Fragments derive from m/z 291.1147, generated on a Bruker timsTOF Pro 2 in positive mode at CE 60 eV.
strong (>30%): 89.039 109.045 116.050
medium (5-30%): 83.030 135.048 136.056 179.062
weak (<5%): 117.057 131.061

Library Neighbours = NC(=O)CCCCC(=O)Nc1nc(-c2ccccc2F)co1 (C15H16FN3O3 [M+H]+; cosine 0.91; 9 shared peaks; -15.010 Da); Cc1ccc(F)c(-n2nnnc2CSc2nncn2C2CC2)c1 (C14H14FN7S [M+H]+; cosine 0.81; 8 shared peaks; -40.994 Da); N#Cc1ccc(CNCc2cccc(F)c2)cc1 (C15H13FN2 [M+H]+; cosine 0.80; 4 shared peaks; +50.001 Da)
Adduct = [M+H]+
Candidate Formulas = C15H15FN2O3 (+2.6 ppm), C7H19FN4O5S (+4.8 ppm), C7H20ClFN6OS (-6.1 ppm), C8H18N8S2 (-7.4 ppm), C8H20F2N4OS2 (+9.5 ppm); 40 CHNOPSFCl formulas within 10 ppm
Formula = C15H15FN2O3
Diagnostic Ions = 109.045 = fluorobenzyl
Smiles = O=C(Nc1nc(-c2ccccc2F)co1)C1CCOCC1
